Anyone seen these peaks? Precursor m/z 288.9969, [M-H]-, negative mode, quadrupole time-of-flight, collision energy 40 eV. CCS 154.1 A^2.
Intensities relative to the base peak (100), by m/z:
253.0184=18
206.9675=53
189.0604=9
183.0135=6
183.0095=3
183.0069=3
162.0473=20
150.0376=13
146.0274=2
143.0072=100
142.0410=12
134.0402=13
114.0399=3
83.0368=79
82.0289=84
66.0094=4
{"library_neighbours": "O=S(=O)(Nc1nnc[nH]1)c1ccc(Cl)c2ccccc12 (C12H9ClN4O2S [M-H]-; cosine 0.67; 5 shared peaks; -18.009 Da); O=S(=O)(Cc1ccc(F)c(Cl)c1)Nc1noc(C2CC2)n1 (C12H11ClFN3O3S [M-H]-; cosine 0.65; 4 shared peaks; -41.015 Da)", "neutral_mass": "290.0041", "candidate_formulas": "C9H8ClFN4O2S (+0.4 ppm), C15H8F2S2 (+2.2 ppm), C13H5F2N2O2P (-5.2 ppm); 63 CHNOPSFCl formulas within 10 ppm", "formula": "C9H8ClFN4O2S", "fragments": "143.0072 C7H5ClF-, 83.0368 C2H3N4-, 66.0094 C2N3-", "groups": "sulfonamide, benzene ring, aryl fluoride, aryl chloride", "smiles": "Cc1cc(S(=O)(=O)Nc2nnc[nH]2)c(Cl)cc1F", "name": "2-chloro-4-fluoro-5-methyl-N-(4H-1,2,4-triazol-3-yl)benzene-1-sulfonamide"}
